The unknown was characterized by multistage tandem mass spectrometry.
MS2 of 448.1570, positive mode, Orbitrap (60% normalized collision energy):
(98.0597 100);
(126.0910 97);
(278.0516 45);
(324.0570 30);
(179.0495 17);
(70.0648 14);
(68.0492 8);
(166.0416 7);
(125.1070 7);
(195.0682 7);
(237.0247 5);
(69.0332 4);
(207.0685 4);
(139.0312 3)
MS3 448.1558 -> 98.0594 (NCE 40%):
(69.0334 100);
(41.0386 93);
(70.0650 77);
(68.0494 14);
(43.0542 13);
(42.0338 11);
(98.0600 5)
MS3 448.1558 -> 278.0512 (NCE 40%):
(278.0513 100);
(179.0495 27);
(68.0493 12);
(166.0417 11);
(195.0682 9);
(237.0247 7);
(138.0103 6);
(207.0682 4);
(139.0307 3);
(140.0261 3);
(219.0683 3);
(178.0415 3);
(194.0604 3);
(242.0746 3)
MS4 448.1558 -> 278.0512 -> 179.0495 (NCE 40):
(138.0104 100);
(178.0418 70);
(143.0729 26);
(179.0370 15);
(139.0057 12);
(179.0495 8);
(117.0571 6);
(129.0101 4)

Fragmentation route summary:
C21H27ClN5O2S+ -(C16H19ClN4OS)-> C5H8NO+
C21H27ClN5O2S+ -(C8H14N2O2)-> C13H13ClN3S+ -(C3H3N2S)-> C10H10ClN+
{"adduct": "[M+H]+", "formula": "C21H26ClN5O2S", "smiles": "O=C(NCCCN1CCCC1=O)c1csc(N2CCN(c3ccc(Cl)cc3)CC2)n1"}
